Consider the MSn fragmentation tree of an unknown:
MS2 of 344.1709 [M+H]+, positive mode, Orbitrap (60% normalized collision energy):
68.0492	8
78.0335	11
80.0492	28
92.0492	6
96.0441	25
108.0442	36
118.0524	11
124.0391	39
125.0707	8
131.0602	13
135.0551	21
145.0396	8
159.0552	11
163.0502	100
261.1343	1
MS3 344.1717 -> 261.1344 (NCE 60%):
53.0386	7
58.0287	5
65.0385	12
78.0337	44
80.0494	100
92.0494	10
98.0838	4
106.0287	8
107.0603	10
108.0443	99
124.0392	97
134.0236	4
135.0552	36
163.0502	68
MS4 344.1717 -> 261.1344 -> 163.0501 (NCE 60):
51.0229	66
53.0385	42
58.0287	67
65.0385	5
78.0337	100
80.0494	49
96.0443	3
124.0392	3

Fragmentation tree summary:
C17H22N5O3+ -(C4H5NO)-> C13H17N4O2+ -(C5H10N2)-> C8H7N2O2+
1. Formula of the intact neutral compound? C17H21N5O3
2. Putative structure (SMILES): CNC(=O)c1ccc(C(=O)N2CCN(Cc3cc(C)no3)CC2)cn1
